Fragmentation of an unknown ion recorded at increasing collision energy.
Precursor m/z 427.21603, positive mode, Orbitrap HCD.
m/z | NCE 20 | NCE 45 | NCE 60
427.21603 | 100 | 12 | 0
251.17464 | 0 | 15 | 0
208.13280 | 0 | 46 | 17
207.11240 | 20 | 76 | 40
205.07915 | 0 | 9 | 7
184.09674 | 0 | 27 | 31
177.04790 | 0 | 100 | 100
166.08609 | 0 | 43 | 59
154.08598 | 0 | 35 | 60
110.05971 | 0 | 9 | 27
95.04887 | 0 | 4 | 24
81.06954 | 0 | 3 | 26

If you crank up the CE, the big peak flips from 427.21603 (C23H31N4O2S+) to 177.04790 (C9H9N2S+).
Which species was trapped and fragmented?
[M+H]+
Label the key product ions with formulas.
251.17464 C14H23N2O2+, 208.13280 C12H18NO2+, 207.11240 C11H15N2O2+, 177.04790 C9H9N2S+, 166.08609 C9H12NO2+, 154.08598 C8H12NO2+, 110.05971 C6H8NO+, 95.04887 C6H7O+
Top-ranked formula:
C23H30N4O2S
Deduced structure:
O=C1C2CCCCC2C(=O)N1CCCCN1CCN(c2nsc3ccccc23)CC1
Annotated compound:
Perospirone
